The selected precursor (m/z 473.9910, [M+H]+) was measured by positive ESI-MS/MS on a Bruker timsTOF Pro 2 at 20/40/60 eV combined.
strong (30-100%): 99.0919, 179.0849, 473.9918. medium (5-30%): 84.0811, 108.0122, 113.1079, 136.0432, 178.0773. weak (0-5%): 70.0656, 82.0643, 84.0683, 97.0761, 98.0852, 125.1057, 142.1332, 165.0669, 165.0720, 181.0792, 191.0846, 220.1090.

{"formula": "C14H21BrClN3O4S2", "smiles": "CS(=O)(=O)NCCCN1CCN(S(=O)(=O)c2ccc(Br)cc2Cl)CC1"}
